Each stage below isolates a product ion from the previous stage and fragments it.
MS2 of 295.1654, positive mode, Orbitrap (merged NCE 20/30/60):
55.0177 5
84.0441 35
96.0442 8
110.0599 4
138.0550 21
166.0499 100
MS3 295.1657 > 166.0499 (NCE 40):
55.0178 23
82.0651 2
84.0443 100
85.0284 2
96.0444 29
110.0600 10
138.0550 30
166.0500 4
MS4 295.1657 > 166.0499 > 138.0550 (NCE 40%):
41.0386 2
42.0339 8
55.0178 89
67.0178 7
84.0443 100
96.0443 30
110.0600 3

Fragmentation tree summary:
C15H23N2O4+ -(C7H15NO)-> C8H8NO3+ -(CO)-> C7H8NO2+
Anyone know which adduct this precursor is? [M+H]+. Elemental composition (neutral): C15H22N2O4. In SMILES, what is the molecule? c1(O)cc(C)n(CC(=O)NC2(CC)CCOCC2)c(=O)c1.
